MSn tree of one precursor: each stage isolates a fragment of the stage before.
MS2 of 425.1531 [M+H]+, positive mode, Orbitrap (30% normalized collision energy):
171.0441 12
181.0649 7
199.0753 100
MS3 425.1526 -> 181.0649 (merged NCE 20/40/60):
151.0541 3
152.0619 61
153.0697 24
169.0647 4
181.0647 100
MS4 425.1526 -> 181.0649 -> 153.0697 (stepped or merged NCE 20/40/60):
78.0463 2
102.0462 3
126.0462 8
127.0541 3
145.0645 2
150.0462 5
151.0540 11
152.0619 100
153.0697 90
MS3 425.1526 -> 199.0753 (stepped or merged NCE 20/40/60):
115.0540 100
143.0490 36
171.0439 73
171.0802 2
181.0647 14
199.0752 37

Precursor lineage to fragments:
C23H25N2O4S+ -(C10H16N2O3S)-> C13H9O+ -(CO)-> C12H9+
C23H25N2O4S+ -(C10H14N2O2S)-> C13H11O2+
- Formula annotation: C23H24N2O4S
- Canonical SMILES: CCOc1ccc2ccccc2c1C(=O)Nc1ccc(N2CCCCS2(=O)=O)cc1
